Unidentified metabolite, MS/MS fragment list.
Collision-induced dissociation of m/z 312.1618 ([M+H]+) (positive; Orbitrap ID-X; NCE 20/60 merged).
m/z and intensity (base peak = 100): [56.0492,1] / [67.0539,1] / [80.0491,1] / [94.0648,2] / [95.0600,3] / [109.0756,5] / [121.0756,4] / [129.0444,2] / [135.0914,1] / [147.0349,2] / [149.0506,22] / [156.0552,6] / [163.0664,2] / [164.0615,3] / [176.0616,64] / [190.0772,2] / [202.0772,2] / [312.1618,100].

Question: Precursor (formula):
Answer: C17H19FN5+
Question: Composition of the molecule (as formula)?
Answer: C17H18FN5
Question: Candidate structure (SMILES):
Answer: c1(C2CCN(c3ncnc4c(F)cccc34)CC2)cn[nH]c1C
